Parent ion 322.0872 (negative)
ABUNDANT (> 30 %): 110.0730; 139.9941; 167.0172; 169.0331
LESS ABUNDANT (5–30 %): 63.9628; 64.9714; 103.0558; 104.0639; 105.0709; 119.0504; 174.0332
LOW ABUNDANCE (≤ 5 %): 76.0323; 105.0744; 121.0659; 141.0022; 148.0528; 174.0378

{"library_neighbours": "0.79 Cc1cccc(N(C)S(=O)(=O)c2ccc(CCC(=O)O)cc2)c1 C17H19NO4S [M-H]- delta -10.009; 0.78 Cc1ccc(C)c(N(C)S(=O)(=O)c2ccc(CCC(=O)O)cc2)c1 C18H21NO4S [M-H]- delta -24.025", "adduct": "[M-H]-", "candidate_formulas": "C14H17N3O4S (+1.5 ppm), C11H16ClF2N5O2 (-4.9 ppm), C14H20ClF2NOS (+7.0 ppm), C10H13N9O2S (+9.9 ppm); 63 CHNOPSFCl formulas within 10 ppm", "formula": "C14H17N3O4S", "smiles": "CCc1ccc(S(=O)(=O)N(C)c2cnn(C)c2)cc1C(=O)O", "instrument": "Bruker timsTOF Pro 2", "collision_energy": "40 eV", "ccs": "169.4"}
